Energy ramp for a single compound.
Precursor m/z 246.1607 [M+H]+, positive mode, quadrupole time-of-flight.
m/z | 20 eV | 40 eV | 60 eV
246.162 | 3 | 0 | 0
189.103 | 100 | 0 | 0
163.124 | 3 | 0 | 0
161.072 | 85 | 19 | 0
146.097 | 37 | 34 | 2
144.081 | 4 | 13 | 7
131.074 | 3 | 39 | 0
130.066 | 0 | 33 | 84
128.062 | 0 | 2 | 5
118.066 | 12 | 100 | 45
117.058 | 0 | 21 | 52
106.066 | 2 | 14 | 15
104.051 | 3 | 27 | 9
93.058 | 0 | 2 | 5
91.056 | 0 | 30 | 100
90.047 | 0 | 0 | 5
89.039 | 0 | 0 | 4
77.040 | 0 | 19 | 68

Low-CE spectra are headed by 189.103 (C11H13N2O+); high-CE spectra are headed by 91.056 (C7H7+).
Which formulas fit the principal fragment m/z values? 189.103 C11H13N2O+; 161.072 C9H9N2O+; 146.097 C10H12N+; 144.081 C10H10N+; 131.074 C9H9N+; 130.066 C9H8N+; 118.066 C8H8N+; 117.058 C8H7N+
Which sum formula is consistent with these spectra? C14H19N3O
SMILES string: O=C(NC1CC1)N1CCC(Nc2ccccc2)C1
